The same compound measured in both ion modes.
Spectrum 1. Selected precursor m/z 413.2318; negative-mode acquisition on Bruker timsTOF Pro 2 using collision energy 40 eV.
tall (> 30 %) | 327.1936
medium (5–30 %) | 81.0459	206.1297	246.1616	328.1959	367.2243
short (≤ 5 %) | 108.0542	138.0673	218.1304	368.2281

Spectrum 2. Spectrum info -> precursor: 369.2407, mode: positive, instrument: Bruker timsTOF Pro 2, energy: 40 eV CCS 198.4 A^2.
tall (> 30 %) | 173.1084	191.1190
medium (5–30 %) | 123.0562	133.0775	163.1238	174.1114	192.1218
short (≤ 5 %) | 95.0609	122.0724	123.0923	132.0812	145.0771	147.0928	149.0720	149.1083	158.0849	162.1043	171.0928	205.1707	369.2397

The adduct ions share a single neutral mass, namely 368.2336 from 413.2318 as [M+HCOO]-; 368.2334 from 369.2407 as [M+H]+.
Neutral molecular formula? C20H28N6O. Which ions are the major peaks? from the [M+H]+ precursor, 191.1190 C11H15N2O+; 173.1084 C11H13N2+; 163.1238 C10H15N2+; 133.0775 C8H9N2+; 123.0562 C6H7N2O+. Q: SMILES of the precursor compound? Cn1cc(C(=O)NCc2nnc(C3CC3)n2C2CC2)c(C2CCCCC2)n1. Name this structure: 3-cyclohexyl-N-[(4,5-dicyclopropyl-4H-1,2,4-triazol-3-yl)methyl]-1-methyl-1H-pyrazole-4-carboxamide.
